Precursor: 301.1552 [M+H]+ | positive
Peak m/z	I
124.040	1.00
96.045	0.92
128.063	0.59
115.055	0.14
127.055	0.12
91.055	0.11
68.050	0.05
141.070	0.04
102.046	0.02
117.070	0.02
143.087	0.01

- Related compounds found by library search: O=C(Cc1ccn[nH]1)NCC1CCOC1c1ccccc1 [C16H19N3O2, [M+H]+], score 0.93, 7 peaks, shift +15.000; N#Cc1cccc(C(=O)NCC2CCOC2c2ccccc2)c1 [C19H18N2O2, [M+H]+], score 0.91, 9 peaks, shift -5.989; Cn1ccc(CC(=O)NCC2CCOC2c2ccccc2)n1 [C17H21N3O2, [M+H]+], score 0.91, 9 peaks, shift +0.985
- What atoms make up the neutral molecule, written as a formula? C17H20N2O3
- Fragment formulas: 128.063 C10H8+, 127.055 C10H7+, 124.040 C6H6NO2+, 115.055 C9H7+, 96.045 C5H6NO+
- Loss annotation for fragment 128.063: C7H13N2O3
- Structure, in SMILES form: CCc1nc(C(=O)NCC2CCOC2c2ccccc2)co1
- Which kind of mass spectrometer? Bruker timsTOF Pro 2
- Which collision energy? 60 eV
- Collision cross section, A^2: 172.6
